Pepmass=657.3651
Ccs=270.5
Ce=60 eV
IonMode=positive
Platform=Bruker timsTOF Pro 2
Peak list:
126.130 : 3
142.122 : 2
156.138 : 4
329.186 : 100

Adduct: [2M+H]+
Formula: C19H24N2O3
Fragments: 329.186 C19H25N2O3+, 156.138 C9H18NO+
Rdbe: 9
Smiles: CCCC1(CO)CCN(C(=O)Cn2ccc(=O)c3ccccc32)C1
